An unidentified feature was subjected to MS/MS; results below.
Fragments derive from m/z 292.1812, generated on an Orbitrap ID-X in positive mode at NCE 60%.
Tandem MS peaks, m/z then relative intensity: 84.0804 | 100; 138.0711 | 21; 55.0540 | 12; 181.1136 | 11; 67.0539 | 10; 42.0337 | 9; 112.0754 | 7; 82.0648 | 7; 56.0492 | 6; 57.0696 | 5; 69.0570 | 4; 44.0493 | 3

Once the [M+H]+ adduct is accounted for, M = 292.1812 - 1.0073 = 291.1739 Da.
Against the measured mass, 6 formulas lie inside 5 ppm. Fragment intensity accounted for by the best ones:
C16H22FN3O -2.6 ppm, 100%
C9H19F2N9 +2.7 ppm, 96%
C11H25N5O2S +3.5 ppm, 100%
Tied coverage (C16H22FN3O / C11H25N5O2S). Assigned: C16H22FN3O | -2.6 ppm | RDBE 7
Working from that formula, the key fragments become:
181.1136 C10H14FN2+, loss of C6H9NO
138.0711 C8H9FN+, loss of C8H14N2O
84.0804 C5H10N+, loss of C11H13FN2O
67.0539 C5H7+, loss of C11H16FN3O
55.0540 C4H7+, loss of C12H16FN3O
Candidate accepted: CC1(C(=O)N2CCN(c3ccccc3F)CC2)CCNC1, C16H22FN3O.
